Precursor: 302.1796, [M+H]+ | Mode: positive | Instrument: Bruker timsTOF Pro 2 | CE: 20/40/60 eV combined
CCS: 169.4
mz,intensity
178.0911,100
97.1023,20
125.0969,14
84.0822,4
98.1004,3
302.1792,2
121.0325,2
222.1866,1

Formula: C15H27NO3S
Groups: amide
Smiles: CC(CS(C)(=O)=O)N(C(=O)CC1CCCCC1)C1CC1
